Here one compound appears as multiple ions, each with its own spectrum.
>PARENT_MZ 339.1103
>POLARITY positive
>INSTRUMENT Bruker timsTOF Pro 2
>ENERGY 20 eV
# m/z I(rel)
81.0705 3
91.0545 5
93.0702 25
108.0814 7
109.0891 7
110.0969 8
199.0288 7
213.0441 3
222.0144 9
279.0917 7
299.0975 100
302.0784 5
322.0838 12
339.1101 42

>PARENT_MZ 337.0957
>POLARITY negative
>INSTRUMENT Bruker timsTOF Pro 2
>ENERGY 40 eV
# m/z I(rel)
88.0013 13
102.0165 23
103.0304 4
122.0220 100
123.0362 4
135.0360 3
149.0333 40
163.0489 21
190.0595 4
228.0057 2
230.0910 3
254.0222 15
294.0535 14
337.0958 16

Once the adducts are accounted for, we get 338.1030 from 339.1103 as [M+H]+, 338.1030 from 337.0957 as [M-H]-.
FORMULA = C12H17F3N4O2S
FRAGMENTS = from the [M-H]- precursor, 294.0535 C10H11F3N3O2S-, 254.0222 C7H7F3N3O2S-, 149.0333 C5H4F3N2-
SMILES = Cn1ncc(C(F)(F)F)c1S(=O)(=O)NC1CC(N)C12CCC2
NAME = N-{3-aminospiro[3.3]heptan-1-yl}-1-methyl-4-(trifluoromethyl)-1H-pyrazole-5-sulfonamide
